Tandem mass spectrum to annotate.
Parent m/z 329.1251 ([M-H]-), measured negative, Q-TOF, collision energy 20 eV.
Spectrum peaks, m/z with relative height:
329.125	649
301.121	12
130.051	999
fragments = 130.051 C5H8NO3-
formula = C16H18N4O4
groups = carboxylic acid; amide; benzene ring; morpholine
smiles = Cc1c(CC(=O)N2CCOC(C(=O)O)C2)nnn1-c1ccccc1
